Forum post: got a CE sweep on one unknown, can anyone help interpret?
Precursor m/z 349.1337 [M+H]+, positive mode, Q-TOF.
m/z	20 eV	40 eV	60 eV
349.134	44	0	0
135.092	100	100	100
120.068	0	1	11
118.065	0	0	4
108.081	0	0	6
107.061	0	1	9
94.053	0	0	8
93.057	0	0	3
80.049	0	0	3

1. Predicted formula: C16H20N4O3S
2. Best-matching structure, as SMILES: C1CCn2cc(CN(C)S(=O)(=O)c3cccc(C(N)=O)c3)nc2C1
3. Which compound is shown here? 3-[({5H,6H,7H,8H-imidazo[1,2-a]pyridin-2-yl}methyl)(methyl)sulfamoyl]benzamide
